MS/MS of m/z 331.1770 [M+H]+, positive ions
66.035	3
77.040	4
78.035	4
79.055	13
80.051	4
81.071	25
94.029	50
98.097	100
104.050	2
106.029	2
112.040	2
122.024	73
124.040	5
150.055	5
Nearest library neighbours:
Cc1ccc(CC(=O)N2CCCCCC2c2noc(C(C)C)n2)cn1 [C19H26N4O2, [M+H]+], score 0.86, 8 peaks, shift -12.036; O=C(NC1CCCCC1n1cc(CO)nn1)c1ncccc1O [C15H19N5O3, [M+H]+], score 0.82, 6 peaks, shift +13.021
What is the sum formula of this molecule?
C17H22N4O3
Going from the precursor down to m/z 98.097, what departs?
C11H11N3O3
RDB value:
9
Enter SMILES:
CCOc1ncccc1-c1nc(C2(NC(C)=O)CCCCC2)no1
MS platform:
Bruker timsTOF Pro 2
Energy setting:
60 eV
Collision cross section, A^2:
176.5
